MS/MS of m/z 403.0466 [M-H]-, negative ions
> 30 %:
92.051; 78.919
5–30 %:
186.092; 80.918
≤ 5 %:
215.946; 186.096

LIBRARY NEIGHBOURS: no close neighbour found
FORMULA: C19H18BrFN2O2
FRAGMENTS: 186.092 C12H12NO-; 78.919 Br-
DIAGNOSTIC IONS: 78.919 = bromide
SMILES: O=C(Nc1ccccc1)C1CCN(C(=O)c2cc(F)ccc2Br)CC1
INSTRUMENT: Bruker timsTOF Pro 2
COLLISION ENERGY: 40 eV
CCS: 189.8
